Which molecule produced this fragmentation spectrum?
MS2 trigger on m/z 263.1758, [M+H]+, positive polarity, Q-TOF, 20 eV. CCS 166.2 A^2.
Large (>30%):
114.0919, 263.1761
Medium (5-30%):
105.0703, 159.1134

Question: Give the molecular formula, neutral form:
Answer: C15H22N2O2
Question: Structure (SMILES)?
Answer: CC(NC(=O)CN1CCCC1CO)c1ccccc1
